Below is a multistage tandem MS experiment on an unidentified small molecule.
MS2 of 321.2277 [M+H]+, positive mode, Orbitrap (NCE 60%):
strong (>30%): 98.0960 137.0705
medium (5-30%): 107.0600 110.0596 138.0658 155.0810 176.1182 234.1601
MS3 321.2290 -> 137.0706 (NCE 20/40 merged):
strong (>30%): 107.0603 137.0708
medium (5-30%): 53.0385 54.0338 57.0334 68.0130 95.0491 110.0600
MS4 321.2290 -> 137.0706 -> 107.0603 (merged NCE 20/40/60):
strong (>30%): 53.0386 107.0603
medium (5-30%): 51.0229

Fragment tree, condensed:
C17H29N4O2+ -(C10H20N2O)-> C7H9N2O+ -(CH2O)-> C6H7N2+
formula: C17H28N4O2
smiles: C1CCN(Cc2n[nH]c3c2COCC3)C(CN2CCOCC2)C1
name: 4-{[1-({1H,4H,6H,7H-pyrano[4,3-c]pyrazol-3-yl}methyl)piperidin-2-yl]methyl}morpholine
